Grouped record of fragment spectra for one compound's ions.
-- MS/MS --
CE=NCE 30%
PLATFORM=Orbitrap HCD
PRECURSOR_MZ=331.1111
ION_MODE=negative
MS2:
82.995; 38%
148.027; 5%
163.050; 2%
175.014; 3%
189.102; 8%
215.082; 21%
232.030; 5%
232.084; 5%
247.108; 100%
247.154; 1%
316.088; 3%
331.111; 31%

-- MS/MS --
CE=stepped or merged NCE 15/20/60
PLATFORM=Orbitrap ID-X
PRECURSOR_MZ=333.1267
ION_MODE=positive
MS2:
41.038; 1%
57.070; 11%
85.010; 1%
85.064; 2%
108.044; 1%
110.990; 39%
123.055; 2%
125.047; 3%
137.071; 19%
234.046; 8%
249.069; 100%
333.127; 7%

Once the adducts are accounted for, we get 332.1184 from 331.1111 as [M-H]-; 332.1194 from 333.1267 as [M+H]+.
Question: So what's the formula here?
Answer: C17H20N2O3S
Question: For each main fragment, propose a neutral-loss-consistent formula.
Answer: from the [M-H]- precursor, 247.108 C13H15N2O3-, 232.084 C12H12N2O3-, 215.082 C12H11N2O2-, 189.102 C11H13N2O-, 82.995 C4H3S-
Question: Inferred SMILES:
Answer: c1cc(NC(=O)c2cccs2)cc(OC)c1NC(=O)CCCC
